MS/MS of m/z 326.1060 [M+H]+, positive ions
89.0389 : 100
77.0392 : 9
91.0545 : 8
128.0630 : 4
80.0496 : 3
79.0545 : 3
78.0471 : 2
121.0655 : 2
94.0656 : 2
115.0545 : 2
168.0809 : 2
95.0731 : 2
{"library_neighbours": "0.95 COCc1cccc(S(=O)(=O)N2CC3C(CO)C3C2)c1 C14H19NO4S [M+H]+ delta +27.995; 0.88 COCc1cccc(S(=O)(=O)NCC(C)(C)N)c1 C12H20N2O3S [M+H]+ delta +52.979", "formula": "C15H19NO5S", "fragments": "91.0545 C7H7+; 89.0389 C7H5+; 77.0392 C6H5+", "diagnostic_ions": "91.0545 = benzyl/tropylium, 77.0392 = phenyl", "groups": "carboxylic acid; methoxy; sulfonamide; benzene ring; pyrrolidine", "smiles": "COCc1cccc(S(=O)(=O)N2C3CCC2C(C(=O)O)C3)c1", "instrument": "Bruker timsTOF Pro 2", "collision_energy": "60 eV", "ccs": "168.3"}
